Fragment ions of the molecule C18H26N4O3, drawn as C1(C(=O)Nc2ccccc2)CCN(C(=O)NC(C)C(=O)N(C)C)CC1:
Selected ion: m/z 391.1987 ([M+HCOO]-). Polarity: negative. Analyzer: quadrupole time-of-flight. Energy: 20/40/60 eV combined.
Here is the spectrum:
Large [over 30%]: 203.1193 [C12H15N2O-]. Medium [5 to 30%]: 92.0512 [C6H6N-] 345.1931 [C18H25N4O3-].
CCS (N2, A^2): 194.9
